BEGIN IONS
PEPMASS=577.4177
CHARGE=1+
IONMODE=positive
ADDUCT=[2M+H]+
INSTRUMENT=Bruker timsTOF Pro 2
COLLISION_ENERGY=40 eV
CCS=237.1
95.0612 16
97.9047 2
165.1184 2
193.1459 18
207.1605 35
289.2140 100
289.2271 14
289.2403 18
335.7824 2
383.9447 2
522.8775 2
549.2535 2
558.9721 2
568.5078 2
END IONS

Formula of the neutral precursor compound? C15H24N6. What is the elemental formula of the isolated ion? C30H49N12+. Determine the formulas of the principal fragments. 289.2140 C15H25N6+, 207.1605 C11H19N4+, 193.1459 C10H17N4+. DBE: 7. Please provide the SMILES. CC(C)c1nc(C2CCCCN2Cc2cncn2C)n[nH]1.
